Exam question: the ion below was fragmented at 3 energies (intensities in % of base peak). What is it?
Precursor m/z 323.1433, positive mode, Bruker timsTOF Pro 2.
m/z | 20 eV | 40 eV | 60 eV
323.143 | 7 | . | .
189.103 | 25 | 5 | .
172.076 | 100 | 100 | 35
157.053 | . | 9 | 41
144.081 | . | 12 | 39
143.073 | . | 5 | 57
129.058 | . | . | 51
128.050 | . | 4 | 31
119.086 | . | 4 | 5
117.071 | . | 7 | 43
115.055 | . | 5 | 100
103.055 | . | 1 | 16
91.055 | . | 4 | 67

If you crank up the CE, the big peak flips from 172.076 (C11H10NO+) to 115.055 (C9H7+).
Q: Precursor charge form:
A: [M+H]+
Q: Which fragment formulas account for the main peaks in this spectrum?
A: 189.103 C11H13N2O+, 172.076 C11H10NO+, 157.053 C10H7NO+, 144.081 C10H10N+, 143.073 C10H9N+, 129.058 C9H7N+, 128.050 C9H6N+, 117.071 C9H9+
Q: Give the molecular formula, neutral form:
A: C16H22N2O3S
Q: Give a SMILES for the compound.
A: CC(C)(CS(C)(=O)=O)NC(=O)c1ccc(C(C)(C)C#N)cc1
Q: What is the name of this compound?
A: 4-(1-cyano-1-methylethyl)-N-(1-methanesulfonyl-2-methylpropan-2-yl)benzamide
